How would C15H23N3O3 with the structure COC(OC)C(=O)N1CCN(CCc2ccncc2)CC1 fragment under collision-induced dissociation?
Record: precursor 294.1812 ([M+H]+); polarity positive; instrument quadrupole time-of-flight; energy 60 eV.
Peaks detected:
DOMINANT, above 30% of base peak:
75.045 / 97.077
INTERMEDIATE, 5-30%:
68.050 / 78.034 / 83.061 / 106.066 / 109.077 / 169.098
